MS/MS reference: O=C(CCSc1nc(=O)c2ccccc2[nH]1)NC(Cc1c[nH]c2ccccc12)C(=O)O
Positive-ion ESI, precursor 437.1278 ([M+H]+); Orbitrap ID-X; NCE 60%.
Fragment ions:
(191.0273,100); (205.0431,29); (161.0708,20); (147.0550,15); (130.0650,11); (159.0916,10); (160.0629,10); (144.0443,9); (146.0599,9); (170.0600,6); (132.0805,6); (169.0759,5)
